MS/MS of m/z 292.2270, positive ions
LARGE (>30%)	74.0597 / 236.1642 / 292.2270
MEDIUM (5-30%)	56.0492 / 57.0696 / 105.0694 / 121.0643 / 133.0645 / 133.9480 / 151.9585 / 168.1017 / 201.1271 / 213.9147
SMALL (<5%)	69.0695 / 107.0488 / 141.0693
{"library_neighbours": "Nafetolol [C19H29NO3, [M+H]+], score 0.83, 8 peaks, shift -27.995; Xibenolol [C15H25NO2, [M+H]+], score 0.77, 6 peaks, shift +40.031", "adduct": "[M+H]+", "candidate_formulas": "C18H29NO2 (-0.4 ppm), C13H30ClN5 (+2.6 ppm), C11H29N7S (-2.7 ppm), C15H30FNO3 (-4.3 ppm), C11H26FN7O (+4.9 ppm)", "formula": "C18H29NO2", "fragments": "236.1642 C14H22NO2+, 201.1271 C14H17O+, 168.1017 C9H14NO2+, 133.0645 C9H9O+, 105.0694 C8H9+, 74.0597 C3H8NO+, 57.0696 C4H9+, 56.0492 C3H6N+", "class": "Benzenoids / Phenol ethers", "name": "penbutolol", "smiles": "CC(C)(C)NCC(O)COc1ccccc1C1CCCC1", "instrument": "Orbitrap ID-X", "collision_energy": "stepped or merged NCE 20/30/60"}
